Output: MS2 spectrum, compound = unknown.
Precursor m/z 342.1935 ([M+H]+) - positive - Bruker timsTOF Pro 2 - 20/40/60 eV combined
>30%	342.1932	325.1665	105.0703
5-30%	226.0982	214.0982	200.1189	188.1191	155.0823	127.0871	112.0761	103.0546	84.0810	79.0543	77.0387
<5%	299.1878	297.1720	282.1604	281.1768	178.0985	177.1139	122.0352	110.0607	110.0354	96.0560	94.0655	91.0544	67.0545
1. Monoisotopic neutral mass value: 341.1852
2. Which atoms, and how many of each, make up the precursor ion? C18H24N5O2+
3. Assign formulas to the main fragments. 325.1665 C18H21N4O2+, 214.0982 C12H12N3O+, 112.0761 C6H10NO+, 105.0703 C8H9+, 84.0810 C5H10N+
4. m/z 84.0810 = C5H10N+
5. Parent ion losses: H3N (ammonia) to 325.1665
6. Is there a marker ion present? 84.0810 = tetrahydropyridinium (piperidine type); 77.0387 = phenyl
7. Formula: C18H23N5O2
8. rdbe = 10
9. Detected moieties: amide; urea; benzene ring; piperidine; pyrazole
10. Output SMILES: NC(=O)N1CCCC(C(=O)Nc2ccnn2CCc2ccccc2)C1
